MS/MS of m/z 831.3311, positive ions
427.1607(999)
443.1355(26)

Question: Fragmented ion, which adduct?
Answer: [2M+Na]+
Question: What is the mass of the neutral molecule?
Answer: 404.1712
Question: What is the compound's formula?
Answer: C22H23F3N2O2
Question: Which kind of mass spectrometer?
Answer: Bruker timsTOF Pro 2
Question: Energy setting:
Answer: stepped 20/40/60 eV
Question: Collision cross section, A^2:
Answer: 283.4
